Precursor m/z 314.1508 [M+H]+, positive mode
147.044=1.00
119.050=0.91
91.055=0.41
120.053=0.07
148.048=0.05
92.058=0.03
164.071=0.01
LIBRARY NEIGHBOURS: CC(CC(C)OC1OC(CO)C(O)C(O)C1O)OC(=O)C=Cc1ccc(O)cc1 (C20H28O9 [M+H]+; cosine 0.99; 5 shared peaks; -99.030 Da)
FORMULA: C17H19N3O3
PRECURSOR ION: C17H20N3O3+
DIAGNOSTIC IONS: 91.055 = benzyl/tropylium
GROUPS: amide; benzene ring; pyrazole
SMILES: O=C(NC1CCCC1Oc1cn[nH]c1)c1ccc2c(c1)COC2
INSTRUMENT: Bruker timsTOF Pro 2
COLLISION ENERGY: 40 eV
